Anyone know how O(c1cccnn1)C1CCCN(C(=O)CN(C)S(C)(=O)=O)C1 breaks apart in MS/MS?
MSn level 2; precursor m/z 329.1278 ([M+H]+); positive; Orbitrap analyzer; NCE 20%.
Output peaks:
- intense (> 30 %): 233.0955
- moderate (5–30 %): 84.0806 122.0270 154.1100 162.0583 179.0485 190.0531
- faint (≤ 5 %): 167.0485
